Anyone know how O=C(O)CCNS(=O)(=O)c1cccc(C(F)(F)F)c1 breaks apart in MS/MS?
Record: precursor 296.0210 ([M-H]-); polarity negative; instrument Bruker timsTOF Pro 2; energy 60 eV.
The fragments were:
strong (>30%): 120.025 160.038
medium (5-30%): 77.965 [NO2S-] 78.973 [HNO2S-] 79.981 [H2NO2S-] 100.019 140.032 161.021
weak (<5%): 90.034 121.009 139.024 223.999 [C10H4F2NOS-]
Collision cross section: 220.4
